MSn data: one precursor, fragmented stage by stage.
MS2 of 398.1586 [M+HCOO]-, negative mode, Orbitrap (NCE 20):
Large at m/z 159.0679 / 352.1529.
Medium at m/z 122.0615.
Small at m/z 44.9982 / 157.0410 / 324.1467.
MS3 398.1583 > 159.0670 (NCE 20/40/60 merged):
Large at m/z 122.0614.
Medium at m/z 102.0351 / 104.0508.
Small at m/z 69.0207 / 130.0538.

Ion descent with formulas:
C18H20N7O4- -(C10H13N3O4)-> C8H7N4-
Give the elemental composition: C17H19N7O2. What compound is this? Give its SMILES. C(C(=O)Nc1cnn(CC2CCCO2)c1)c1ccc(-n2cnnn2)cc1.
